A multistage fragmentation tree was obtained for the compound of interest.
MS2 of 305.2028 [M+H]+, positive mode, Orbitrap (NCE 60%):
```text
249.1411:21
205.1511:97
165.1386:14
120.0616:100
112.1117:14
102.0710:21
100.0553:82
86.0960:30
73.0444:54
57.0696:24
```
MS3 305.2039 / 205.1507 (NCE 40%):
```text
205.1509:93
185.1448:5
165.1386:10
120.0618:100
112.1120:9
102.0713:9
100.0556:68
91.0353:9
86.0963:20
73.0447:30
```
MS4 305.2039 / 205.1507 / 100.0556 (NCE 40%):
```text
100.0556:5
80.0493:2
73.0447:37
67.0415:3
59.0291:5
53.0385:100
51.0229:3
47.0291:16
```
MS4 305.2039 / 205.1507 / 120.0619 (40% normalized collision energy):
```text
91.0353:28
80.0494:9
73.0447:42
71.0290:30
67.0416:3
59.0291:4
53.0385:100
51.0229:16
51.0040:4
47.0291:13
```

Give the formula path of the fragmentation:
C15H27F2N2O2+, minus C5H8O2 gives C10H19F2N2+, minus C5H12FN gives C5H7FN+
C15H27F2N2O2+, minus C5H8O2 gives C10H19F2N2+, minus C5H11N gives C5H8F2N+
Based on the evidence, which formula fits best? C15H26F2N2O2. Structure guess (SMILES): CC(C)(C)OC(=O)N1CCC(N2CCCCC2)C(F)(F)C1.
